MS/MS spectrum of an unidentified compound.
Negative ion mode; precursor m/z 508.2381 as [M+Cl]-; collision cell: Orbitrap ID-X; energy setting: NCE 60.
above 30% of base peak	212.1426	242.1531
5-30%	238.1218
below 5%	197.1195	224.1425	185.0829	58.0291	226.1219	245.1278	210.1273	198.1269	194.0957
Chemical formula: C29H35N3O3
What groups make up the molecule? amide; lactam; benzene ring; indole
Structure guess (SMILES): O=C(CC1(CC)OCCc2c1[nH]c1c(CC)cccc21)NCC1CC(=O)N(Cc2ccccc2)C1
